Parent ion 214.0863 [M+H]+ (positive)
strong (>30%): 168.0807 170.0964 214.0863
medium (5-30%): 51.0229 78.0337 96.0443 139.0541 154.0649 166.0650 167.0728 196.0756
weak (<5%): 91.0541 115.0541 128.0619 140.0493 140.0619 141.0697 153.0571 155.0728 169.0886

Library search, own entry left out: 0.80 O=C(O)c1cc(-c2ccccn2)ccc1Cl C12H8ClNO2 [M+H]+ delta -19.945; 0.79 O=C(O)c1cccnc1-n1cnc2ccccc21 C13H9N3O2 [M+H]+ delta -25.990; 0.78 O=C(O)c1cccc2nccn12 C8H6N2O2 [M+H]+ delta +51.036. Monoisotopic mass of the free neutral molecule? 213.0790. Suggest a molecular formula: C13H11NO2. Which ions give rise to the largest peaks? 196.0756 C13H10NO+; 170.0964 C12H12N+; 168.0807 C12H10N+. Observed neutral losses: H2O (water) to 196.0756, CO2 (carbon dioxide) to 170.0964, CH2O2 (formic acid (or H2O + CO)) to 168.0807. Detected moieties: carboxylic acid, benzene ring, pyridine. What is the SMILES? Cc1c(C(=O)O)cccc1-c1ccccn1. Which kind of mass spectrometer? Orbitrap ID-X, MSn scans merged into one pseudo-MS2. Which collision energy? stepped or merged NCE 20/40/45/60.
